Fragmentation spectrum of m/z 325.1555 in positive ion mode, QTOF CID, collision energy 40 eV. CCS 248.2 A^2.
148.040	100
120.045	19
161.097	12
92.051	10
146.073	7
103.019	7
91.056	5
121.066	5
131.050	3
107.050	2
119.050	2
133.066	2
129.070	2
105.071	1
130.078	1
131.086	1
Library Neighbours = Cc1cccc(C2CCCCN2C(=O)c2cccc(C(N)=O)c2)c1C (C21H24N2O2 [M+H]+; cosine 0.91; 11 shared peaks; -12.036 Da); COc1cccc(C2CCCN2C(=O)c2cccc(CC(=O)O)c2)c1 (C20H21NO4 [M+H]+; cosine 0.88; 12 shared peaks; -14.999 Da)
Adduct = [M+H]+
Formula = C19H20N2O3
Precursor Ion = C19H21N2O3+
Fragments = 161.097 C11H13O+; 148.040 C8H6NO2+; 120.045 C7H6NO+
Smiles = COc1ccccc1C1CCCN1C(=O)c1cccc(C(N)=O)c1
